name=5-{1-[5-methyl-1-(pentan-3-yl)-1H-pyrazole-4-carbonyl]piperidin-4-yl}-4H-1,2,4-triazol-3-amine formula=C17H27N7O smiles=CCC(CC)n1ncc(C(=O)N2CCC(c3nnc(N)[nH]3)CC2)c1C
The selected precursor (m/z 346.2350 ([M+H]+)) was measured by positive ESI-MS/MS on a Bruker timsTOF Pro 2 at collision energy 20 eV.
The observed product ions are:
109.0404	9	C5H5N2O+
179.1188	100	C10H15N2O+
194.1046	7	C8H12N5O+
346.2359	32	C17H28N7O+
CCS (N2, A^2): 189.1
